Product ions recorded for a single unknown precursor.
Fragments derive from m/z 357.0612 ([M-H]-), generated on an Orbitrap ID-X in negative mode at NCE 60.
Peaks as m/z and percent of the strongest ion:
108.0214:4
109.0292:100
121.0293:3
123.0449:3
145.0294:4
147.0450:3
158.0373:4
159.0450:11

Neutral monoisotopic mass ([M-H]-): 357.0612 + 1.0073 = 358.0685 Da
The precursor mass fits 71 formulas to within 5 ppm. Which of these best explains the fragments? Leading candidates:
C16H16F2O5S -0.5 ppm, 100%
C12H7FN10O3 -0.5 ppm, 100%
C18H14O8 -1.1 ppm, 100%
C14H10F4N4O3 -1.2 ppm, 100%
Tied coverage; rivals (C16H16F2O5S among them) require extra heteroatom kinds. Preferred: C18H14O8, -1.1 ppm, RDBE 12.
Here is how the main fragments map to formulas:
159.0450 C10H7O2-, loss of C8H6O6
158.0373 C10H6O2-, loss of C8H7O6
147.0450 C9H7O2-, loss of C9H6O6
145.0294 C9H5O2-, loss of C9H8O6
109.0292 C6H5O2-, loss of C12H8O6
108.0214 C6H4O2-, loss of C12H9O6
Everything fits O=C(O)C=Cc1ccc(O)c(O)c1C(=Cc1ccc(O)c(O)c1)C(=O)O, a C18H14O8 molecule.
